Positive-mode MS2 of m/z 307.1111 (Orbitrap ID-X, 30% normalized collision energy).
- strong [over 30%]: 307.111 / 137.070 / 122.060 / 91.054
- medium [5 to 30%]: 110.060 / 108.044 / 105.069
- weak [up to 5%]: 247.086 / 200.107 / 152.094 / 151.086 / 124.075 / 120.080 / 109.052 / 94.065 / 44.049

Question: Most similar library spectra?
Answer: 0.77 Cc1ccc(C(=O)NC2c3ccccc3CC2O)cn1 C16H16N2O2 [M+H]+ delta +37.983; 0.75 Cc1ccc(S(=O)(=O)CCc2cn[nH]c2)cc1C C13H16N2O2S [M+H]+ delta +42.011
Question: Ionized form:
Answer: [M+H]+
Question: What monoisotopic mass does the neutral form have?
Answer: 306.1038
Question: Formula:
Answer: C15H18N2O3S
Question: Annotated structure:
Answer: COc1ncccc1CN(C)S(=O)(=O)Cc1ccccc1
Question: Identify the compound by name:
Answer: N-[(2-METHOXYPYRIDIN-3-YL)METHYL]-N-METHYL-1-PHENYLMETHANESULFONAMIDE
